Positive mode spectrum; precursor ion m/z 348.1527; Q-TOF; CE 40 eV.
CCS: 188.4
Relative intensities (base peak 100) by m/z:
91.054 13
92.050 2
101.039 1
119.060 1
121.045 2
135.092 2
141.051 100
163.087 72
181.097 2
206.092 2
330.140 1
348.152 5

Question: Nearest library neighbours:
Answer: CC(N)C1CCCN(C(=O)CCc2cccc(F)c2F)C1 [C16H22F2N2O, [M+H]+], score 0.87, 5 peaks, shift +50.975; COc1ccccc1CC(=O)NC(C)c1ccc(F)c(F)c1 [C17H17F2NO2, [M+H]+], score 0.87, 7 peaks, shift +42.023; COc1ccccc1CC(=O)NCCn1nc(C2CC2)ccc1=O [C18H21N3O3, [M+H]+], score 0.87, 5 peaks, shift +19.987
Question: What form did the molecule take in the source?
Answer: [M+H]+
Question: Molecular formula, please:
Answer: C18H19F2N3O2
Question: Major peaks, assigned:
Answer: 163.087 C9H11N2O+; 141.051 C8H7F2+; 91.054 C7H7+
Question: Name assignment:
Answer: N-{[4-(difluoromethyl)phenyl]methyl}-4-(morpholin-4-yl)pyridine-2-carboxamide
Question: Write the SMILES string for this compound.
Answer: O=C(NCc1ccc(C(F)F)cc1)c1cc(N2CCOCC2)ccn1
